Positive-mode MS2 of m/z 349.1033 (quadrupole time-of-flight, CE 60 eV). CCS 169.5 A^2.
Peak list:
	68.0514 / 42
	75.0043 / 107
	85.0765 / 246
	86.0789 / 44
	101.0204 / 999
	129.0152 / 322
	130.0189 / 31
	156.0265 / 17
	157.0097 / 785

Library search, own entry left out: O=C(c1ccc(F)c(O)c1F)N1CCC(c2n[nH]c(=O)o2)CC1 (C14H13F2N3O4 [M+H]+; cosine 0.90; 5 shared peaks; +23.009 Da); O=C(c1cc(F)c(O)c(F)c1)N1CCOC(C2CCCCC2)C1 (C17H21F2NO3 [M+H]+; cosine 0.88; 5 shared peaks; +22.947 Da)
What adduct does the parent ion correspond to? [M+H]+
Formula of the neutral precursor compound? C14H18F2N2O4S
Lost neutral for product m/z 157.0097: C7H16N2O2S
Proposed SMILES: CCS(=O)(=O)N1CCN(C(=O)c2cc(F)cc(F)c2O)C(C)C1
